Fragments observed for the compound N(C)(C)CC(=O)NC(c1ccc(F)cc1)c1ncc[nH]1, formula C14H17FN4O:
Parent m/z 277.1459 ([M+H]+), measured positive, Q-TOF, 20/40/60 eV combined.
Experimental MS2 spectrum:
101.0392 9
103.0873 41 C4H11N2O+
121.0455 10
128.0502 6
134.0406 4 C8H5FN+
148.0562 28 C9H7FN+
155.0610 3
173.0522 2 C10H6FN2+
174.0596 25 C10H7FN2+
175.0672 100 C10H8FN2+
232.0889 5 C12H11FN3O+
277.1466 11 C14H18FN4O+
